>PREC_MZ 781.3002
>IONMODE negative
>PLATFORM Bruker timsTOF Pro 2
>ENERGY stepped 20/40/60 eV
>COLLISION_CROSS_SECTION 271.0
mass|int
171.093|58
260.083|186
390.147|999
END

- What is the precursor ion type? [2M-H]-
- Formula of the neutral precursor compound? C22H21N3O4
- PRECURSOR_FORMULA: C44H41N6O8-
- Common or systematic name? 1-[3-(2-methoxyphenyl)-1-phenyl-1H-pyrazole-4-carbonyl]pyrrolidine-3-carboxylic acid
- Molecular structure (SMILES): COc1ccccc1-c1nn(-c2ccccc2)cc1C(=O)N1CCC(C(=O)O)C1
